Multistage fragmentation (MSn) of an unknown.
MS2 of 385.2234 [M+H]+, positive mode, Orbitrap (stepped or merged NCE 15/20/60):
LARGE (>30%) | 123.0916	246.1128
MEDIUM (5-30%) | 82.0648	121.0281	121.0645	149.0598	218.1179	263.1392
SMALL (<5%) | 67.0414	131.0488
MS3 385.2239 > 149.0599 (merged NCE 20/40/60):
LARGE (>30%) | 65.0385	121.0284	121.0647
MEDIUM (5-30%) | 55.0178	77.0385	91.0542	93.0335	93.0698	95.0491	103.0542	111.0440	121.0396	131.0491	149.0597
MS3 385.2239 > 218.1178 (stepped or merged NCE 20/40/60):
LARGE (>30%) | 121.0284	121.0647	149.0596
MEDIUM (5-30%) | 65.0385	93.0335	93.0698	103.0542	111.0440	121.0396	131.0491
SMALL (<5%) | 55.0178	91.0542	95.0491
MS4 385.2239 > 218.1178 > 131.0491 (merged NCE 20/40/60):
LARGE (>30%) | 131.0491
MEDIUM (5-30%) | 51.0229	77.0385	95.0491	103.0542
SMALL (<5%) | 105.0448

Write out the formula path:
C21H29N4O3+ -(C12H20N4O)-> C9H9O2+
C21H29N4O3+ -(C8H13N3O)-> C13H16NO2+ -(C4H9NO)-> C9H7O+
1. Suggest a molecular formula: C21H28N4O3
2. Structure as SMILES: c1(OCC)ccccc1C(=O)N1CCCC1C(=O)NC(C)c1cn(C)nc1C
